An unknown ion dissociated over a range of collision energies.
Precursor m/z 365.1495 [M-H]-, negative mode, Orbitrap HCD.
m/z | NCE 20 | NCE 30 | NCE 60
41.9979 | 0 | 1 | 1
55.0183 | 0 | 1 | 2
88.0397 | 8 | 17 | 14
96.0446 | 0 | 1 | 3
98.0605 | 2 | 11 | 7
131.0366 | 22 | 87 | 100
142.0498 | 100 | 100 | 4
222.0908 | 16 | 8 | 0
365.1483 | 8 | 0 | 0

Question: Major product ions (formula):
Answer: 222.0908 C15H12NO-, 142.0498 C6H8NO3-, 98.0605 C5H8NO-, 88.0397 C3H6NO2-
Question: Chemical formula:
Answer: C21H22N2O4
Question: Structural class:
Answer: Amino acids, peptides, and analogues
Question: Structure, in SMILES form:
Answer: CC(NC(=O)CCn1ccc2ccc(OCc3ccccc3)cc21)C(=O)O
